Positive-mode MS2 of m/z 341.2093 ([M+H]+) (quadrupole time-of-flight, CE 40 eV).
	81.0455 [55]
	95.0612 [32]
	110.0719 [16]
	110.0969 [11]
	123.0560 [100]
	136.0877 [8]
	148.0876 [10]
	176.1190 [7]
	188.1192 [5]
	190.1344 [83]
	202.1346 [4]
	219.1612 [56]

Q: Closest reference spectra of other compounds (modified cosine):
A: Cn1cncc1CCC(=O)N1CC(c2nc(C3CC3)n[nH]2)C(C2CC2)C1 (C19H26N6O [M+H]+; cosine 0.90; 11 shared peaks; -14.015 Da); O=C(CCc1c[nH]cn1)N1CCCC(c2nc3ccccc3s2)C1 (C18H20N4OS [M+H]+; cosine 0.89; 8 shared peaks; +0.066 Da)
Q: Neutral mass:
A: 340.2012
Q: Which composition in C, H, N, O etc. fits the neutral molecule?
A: C18H24N6O
Q: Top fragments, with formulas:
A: 219.1612 C12H19N4+; 190.1344 C11H16N3+; 123.0560 C6H7N2O+
Q: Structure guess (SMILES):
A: O=C(CCc1c[nH]cn1)N1CC(c2nc(C3CC3)n[nH]2)C(C2CC2)C1
